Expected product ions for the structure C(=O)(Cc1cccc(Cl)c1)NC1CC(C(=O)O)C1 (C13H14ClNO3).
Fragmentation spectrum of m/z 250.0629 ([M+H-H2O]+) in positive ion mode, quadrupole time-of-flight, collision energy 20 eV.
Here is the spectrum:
strong (>30%): 98.0599
medium (5-30%): 71.0502 125.0158 250.0625
CCS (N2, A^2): 156.9
